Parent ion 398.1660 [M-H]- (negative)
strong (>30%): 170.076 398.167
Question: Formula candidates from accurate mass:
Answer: C11H27FN9O2PS (+0.7 ppm), C20H25N5O2S (+1.0 ppm), C18H27FN3O4P (+2.4 ppm), C12H29N7O4S2 (+2.6 ppm), C16H26F4N3O2P (+8.5 ppm); 94 CHNOPSFCl formulas within 10 ppm
Question: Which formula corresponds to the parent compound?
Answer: C20H25N5O2S
Question: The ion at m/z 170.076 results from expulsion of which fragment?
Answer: C13H12N2O2
Question: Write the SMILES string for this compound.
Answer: CC(C)CCc1nnc(NC(=O)NC2(c3ccc(C#N)cc3)CCOCC2)s1
Question: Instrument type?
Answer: Bruker timsTOF Pro 2
Question: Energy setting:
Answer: 20 eV
Question: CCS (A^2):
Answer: 207.3
